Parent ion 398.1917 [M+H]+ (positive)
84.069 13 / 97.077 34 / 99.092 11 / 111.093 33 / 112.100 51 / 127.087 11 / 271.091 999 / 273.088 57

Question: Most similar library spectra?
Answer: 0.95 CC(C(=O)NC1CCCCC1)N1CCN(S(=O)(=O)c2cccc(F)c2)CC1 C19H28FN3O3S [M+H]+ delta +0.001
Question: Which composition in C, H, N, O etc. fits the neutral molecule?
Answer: C19H28FN3O3S
Question: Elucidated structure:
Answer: CC(C(=O)NC1CCCCC1)N1CCN(S(=O)(=O)c2ccccc2F)CC1
Question: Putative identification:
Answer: N-cyclohexyl-2-[4-(2-fluorobenzenesulfonyl)piperazin-1-yl]propanamide
Question: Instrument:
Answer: Bruker timsTOF Pro 2
Question: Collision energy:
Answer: 40 eV
Question: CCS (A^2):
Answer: 201.3
